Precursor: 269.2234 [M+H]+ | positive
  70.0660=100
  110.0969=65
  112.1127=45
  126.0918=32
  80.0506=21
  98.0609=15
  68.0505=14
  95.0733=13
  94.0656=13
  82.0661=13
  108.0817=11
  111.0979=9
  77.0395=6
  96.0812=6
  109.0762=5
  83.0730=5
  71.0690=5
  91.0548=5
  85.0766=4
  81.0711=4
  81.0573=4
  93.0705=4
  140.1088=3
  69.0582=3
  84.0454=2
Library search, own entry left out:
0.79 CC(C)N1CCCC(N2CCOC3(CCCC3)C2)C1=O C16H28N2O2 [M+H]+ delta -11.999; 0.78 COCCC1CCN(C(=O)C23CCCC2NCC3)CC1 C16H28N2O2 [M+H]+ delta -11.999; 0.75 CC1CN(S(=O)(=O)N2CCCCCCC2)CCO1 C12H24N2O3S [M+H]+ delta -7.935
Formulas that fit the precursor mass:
C15H28N2O2 (+3.9 ppm), C10H26F2N6 (-9.6 ppm), C8H25FN8O (+9.6 ppm)
What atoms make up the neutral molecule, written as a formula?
C15H28N2O2
Assigned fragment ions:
126.0918 C7H12NO+; 112.1127 C7H14N+; 110.0969 C7H12N+; 80.0506 C5H6N+; 70.0660 C4H8N+
Substructures:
lactam; tertiary amine; morpholine
Compound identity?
1-(propan-2-yl)-3-(2,5,5-trimethylmorpholin-4-yl)piperidin-2-one
Assigned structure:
CC1CN(C2CCCN(C(C)C)C2=O)C(C)(C)CO1
Instrument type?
Bruker timsTOF Pro 2
Which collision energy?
60 eV
Collision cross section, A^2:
162.1
